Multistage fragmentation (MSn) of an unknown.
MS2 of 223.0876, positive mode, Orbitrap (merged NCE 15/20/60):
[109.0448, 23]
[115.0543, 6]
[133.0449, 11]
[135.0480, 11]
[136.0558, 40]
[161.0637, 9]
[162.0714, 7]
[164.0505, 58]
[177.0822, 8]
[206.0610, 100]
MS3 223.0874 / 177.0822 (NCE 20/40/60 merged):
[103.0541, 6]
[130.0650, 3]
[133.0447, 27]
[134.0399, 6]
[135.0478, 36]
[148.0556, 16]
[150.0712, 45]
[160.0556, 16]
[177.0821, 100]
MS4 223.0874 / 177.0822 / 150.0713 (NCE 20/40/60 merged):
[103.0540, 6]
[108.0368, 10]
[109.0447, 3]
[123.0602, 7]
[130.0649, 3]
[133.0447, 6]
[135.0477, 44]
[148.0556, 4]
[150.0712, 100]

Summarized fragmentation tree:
C11H12FN2O2+, minus CH2O2 gives C10H10FN2+, minus CHN gives C9H9FN+
Question: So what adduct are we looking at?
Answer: [M+H]+
Question: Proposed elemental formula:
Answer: C11H11FN2O2
Question: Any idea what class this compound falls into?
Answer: Organoheterocyclic compounds / Indoles and derivatives
Question: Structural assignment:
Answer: NC(Cc1c[nH]c2cc(F)ccc12)C(=O)O
Question: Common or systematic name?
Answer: 6-Fluoro-DL-tryptophan
